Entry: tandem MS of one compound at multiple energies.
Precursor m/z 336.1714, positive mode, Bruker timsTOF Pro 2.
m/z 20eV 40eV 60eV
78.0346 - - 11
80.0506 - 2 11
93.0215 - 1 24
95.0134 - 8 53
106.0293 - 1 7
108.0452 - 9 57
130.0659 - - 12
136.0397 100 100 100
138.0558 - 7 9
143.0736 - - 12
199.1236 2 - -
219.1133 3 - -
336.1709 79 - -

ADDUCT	[M+H]+
FRAGMENTS	143.0736 C10H9N+; 136.0397 C7H6NO2+; 130.0659 C9H8N+; 108.0452 C6H6NO+; 93.0215 C5H3NO+; 80.0506 C5H6N+; 78.0346 C5H4N+
FORMULA	C20H21N3O2
SMILES	C1(c2c[nH]c3ccccc23)CCN(C(=O)c2ccc(OC)nc2)CC1
